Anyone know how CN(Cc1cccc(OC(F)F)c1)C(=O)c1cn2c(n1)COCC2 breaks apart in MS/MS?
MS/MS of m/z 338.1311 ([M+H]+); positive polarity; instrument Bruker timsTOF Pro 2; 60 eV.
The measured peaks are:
77.0396 [6] 79.0302 [11] 79.0553 [2] 80.0143 [4] 83.0300 [14] 89.0393 [3] 107.0248 [78] 107.0498 [25] 109.0458 [48] 130.0661 [3] 151.0512 [100] 157.0463 [23] [C8H7F2O+]
